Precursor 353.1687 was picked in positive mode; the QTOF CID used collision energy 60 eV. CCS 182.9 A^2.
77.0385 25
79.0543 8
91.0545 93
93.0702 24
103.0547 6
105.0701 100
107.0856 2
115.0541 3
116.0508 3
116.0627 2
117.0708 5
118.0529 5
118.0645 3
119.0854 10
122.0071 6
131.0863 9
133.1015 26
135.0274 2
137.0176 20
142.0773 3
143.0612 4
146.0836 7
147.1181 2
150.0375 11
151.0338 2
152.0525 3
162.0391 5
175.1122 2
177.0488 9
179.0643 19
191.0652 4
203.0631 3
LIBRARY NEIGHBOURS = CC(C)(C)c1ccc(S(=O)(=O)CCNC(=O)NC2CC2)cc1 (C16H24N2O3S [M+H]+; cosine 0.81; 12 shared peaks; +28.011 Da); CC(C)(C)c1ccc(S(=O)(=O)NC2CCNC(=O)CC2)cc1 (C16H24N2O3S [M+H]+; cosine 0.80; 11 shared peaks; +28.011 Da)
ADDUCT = [M+H-H2O]+
FORMULA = C21H26N2O2S
FRAGMENTS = 133.1015 C10H13+, 105.0701 C8H9+, 93.0702 C7H9+, 91.0545 C7H7+, 77.0385 C6H5+
SMILES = N#Cc1c(NC(=O)CC23CC4CC(CC(O)(C4)C2)C3)sc2c1CCCC2
